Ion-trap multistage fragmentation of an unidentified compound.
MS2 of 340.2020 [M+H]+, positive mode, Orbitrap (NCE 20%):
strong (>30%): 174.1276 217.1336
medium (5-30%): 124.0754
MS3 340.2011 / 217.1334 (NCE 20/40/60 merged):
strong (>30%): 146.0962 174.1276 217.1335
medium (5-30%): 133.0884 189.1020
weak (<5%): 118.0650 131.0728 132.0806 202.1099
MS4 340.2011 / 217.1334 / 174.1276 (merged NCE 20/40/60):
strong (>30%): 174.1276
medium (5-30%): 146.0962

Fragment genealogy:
C20H26N3O2+, minus C7H9NO gives C13H17N2O+, minus CHNO gives C12H16N+
Q: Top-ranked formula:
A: C20H25N3O2
Q: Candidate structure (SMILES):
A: COc1ccccc1NC(=O)NCCc1ccc2c(c1)CCCN2C
